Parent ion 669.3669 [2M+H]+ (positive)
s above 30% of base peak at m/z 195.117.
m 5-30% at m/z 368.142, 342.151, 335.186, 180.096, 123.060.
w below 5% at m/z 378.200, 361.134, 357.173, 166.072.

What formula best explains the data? C20H22N4O
Detected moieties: amide; benzene ring
Please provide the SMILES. CCn1cc(C(=O)NC(c2ccccc2C)c2ccccc2C)nn1
Structure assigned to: N-[bis(2-methylphenyl)methyl]-1-ethyl-1H-1,2,3-triazole-4-carboxamide
Instrument: Bruker timsTOF Pro 2
Collision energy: 20/40/60 eV combined
CCS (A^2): 254.7
